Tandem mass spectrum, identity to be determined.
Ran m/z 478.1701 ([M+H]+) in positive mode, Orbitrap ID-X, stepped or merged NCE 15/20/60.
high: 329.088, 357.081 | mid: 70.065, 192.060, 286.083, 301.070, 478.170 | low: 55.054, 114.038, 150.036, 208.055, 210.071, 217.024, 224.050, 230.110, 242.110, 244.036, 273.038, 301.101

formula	C25H24FN5O2S
smiles	O=C(Cn1nc(-c2ccc(F)cc2)c2sc(N3CCCC3)nc2c1=O)NCCc1ccccc1
